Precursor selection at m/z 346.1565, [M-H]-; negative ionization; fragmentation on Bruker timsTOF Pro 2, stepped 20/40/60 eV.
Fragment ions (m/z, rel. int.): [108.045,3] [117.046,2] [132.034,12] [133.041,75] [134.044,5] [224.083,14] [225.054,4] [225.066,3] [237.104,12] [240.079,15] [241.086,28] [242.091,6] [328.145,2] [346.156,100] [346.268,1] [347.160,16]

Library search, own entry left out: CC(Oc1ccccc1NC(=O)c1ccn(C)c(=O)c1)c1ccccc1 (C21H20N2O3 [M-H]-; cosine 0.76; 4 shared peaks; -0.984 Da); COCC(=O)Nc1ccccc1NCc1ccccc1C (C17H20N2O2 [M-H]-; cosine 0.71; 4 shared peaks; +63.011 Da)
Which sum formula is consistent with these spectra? C21H21N3O2
Seeing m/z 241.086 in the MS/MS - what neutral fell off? C8H9
What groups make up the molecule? amide; aniline nitrogen; benzene ring; pyridine
Tentative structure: c1(CNc2ccccc2NC(=O)c2ccc(=O)n(C)c2)ccccc1C
